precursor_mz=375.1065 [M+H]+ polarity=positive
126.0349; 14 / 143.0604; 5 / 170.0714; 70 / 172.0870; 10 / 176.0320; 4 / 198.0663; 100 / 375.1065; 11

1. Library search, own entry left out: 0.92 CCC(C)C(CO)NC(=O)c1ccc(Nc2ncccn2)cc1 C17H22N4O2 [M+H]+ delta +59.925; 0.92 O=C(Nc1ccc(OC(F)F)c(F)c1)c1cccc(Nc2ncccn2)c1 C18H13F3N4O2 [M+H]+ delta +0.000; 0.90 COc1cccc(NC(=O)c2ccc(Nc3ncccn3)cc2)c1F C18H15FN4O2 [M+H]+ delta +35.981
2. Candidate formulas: C18H13F3N4O2 (+0.4 ppm), C13H16F6N4S (-2.0 ppm), C12H23O11P (+3.8 ppm); 73 CHNOPSFCl formulas within 5 ppm
3. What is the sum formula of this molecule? C18H13F3N4O2
4. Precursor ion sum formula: C18H14F3N4O2+
5. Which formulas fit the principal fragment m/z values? 198.0663 C11H8N3O+; 176.0320 C7H5F3NO+; 172.0870 C10H10N3+; 170.0714 C10H8N3+; 126.0349 C6H5FNO+
6. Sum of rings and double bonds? 13
7. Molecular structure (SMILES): FC(F)Oc1ccc(NC(=O)c2cccc(Nc3ncccn3)c2)c(F)c1
8. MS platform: Orbitrap ID-X
9. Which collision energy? stepped or merged NCE 20/30/60
